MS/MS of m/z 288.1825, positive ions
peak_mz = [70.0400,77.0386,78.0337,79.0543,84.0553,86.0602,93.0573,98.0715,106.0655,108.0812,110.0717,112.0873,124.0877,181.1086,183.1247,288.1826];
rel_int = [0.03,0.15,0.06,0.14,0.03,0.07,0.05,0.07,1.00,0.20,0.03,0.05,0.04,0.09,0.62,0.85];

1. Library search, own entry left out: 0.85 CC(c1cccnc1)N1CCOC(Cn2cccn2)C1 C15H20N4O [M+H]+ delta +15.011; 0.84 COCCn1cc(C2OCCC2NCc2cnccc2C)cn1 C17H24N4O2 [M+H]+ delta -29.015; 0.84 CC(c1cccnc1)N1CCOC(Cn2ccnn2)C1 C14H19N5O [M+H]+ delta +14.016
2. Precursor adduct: [M+H]+
3. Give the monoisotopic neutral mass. 287.1746
4. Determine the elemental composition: C15H21N5O
5. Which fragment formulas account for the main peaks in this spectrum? 183.1247 C8H15N4O+, 181.1086 C8H13N4O+, 108.0812 C7H10N+, 106.0655 C7H8N+, 77.0386 C6H5+
6. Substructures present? tertiary amine, pyridine, morpholine
7. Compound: 2-(4-ethyl-4H-1,2,4-triazol-3-yl)-4-[(2-methylpyridin-3-yl)methyl]morpholine
8. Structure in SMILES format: n1(CC)cnnc1C1CN(Cc2cccnc2C)CCO1
9. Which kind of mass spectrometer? Bruker timsTOF Pro 2
10. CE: 20/40/60 eV combined
11. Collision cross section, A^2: 160.8
